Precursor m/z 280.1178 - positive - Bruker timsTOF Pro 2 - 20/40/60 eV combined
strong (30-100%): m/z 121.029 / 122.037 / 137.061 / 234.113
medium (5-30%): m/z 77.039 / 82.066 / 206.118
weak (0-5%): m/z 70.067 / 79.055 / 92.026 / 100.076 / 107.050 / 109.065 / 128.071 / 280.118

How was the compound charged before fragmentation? [M+H]+
Candidate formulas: C14H17NO5 (-0.5 ppm), C15H13N5O (-5.3 ppm), C12H16F3NO3 (+8.2 ppm), C12H14FN5O2 (-9.4 ppm); 20 CHNOPSFCl formulas within 10 ppm
State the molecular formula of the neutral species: C14H17NO5
Key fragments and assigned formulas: 234.113 C13H16NO3+; 137.061 C8H9O2+; 122.037 C7H6O2+; 121.029 C7H5O2+; 82.066 C5H8N+
Characteristic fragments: 77.039 = phenyl
What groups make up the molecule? carboxylic acid; amide; methoxy; benzene ring
Molecular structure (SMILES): COc1ccccc1OCC(=O)NC1(C(=O)O)CCC1
Assigned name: 1-[2-(2-methoxyphenoxy)acetamido]cyclobutane-1-carboxylic acid
